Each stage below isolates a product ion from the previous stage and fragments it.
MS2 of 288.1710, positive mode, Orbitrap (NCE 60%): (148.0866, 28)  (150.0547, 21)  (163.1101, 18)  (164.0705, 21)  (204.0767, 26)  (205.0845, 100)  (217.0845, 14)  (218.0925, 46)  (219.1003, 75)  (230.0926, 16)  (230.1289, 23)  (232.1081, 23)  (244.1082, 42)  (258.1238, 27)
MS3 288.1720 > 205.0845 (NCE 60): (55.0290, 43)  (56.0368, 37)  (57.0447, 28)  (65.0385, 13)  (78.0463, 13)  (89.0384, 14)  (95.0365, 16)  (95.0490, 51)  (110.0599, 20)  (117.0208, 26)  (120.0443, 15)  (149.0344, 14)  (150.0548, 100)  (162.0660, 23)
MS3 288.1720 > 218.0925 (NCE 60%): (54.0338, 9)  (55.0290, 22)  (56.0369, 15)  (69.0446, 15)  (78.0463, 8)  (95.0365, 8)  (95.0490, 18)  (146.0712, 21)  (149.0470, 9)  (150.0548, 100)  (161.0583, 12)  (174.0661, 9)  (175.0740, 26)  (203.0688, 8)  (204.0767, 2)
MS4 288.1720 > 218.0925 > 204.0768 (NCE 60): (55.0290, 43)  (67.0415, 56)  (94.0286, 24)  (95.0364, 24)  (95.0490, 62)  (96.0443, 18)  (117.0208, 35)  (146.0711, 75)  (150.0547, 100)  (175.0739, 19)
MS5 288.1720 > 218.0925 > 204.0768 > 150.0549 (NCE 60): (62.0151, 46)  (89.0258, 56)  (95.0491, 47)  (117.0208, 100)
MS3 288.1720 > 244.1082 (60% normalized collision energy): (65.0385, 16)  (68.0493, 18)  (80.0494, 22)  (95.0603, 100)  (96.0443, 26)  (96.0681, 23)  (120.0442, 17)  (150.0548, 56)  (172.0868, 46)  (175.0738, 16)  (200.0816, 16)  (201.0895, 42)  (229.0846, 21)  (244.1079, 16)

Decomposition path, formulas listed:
C16H22N3O2+ -(C6H11)-> C10H11N3O2+
C16H22N3O2+ -(C5H10)-> C11H12N3O2+ -(CH2)-> C10H10N3O2+ -(C2H2N2)-> C8H8NO2+
C16H22N3O2+ -(C3H8)-> C13H14N3O2+
Q: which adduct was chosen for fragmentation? [M+H]+
What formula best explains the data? C16H21N3O2
Suggested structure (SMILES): COc1ccc(-c2nnc3n2CCCCCC3)c(OC)c1
